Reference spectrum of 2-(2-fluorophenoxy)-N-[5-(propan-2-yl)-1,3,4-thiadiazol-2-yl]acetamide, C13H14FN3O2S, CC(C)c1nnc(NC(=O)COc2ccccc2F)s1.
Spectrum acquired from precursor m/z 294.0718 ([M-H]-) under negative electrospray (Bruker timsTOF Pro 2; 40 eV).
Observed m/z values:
193.042/8; 145.041/18; 135.037/21; 117.046/8; 111.026/100
CCS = 170.9
